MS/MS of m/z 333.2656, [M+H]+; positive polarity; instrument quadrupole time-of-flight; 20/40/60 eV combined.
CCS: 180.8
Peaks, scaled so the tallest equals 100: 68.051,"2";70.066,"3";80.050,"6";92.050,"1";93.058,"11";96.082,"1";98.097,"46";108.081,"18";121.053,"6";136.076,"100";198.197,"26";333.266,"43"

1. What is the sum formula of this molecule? C19H32N4O
2. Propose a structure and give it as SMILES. C1CC(N2CCN(C(=O)c3cc[nH]c3C(C)C)CC2C)CCN1C
